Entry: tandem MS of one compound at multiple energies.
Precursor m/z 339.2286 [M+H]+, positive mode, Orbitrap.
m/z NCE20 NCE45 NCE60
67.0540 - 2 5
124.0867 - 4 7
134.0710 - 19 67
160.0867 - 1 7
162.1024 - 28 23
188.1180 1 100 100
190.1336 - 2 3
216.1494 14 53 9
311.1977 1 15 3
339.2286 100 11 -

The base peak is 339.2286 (C19H27N6+) when the collision energy is low and 188.1180 (C11H14N3+) when it is high.
Question: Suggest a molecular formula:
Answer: C19H26N6
Question: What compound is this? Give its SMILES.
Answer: Cc1cnc(N(C)C2CCCN(c3cc(C4CCC4)ncn3)C2)nc1
